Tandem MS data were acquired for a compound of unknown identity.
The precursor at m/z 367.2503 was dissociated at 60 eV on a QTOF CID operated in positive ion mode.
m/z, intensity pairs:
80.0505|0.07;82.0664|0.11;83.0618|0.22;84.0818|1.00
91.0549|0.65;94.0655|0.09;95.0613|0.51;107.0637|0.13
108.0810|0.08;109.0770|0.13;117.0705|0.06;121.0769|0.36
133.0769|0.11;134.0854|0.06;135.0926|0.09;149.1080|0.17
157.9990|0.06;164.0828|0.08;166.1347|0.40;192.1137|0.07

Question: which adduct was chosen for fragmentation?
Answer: [M+H]+
Question: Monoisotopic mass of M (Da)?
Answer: 366.2420
Question: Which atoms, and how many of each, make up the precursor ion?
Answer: C22H31N4O+
Question: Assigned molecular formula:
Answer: C22H30N4O
Question: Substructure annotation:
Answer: urea, benzene ring, piperidine, pyrazole
Question: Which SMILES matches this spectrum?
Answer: C1(c2ccnn2C)CCN(C(=O)NC2CCC(Cc3ccccc3)C2)CC1
